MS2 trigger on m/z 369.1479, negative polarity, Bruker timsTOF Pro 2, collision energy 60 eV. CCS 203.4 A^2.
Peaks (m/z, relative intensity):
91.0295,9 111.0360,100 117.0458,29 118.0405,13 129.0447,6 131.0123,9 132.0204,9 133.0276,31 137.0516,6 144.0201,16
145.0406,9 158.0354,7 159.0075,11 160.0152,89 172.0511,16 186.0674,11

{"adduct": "[M-H]-", "formula": "C18H19FN6O2", "smiles": "COc1ncc(NC(=O)N2CCCN(c3ncccc3F)CC2)cc1C#N", "name": "N-(5-cyano-6-methoxypyridin-3-yl)-4-(3-fluoropyridin-2-yl)-1,4-diazepane-1-carboxamide"}
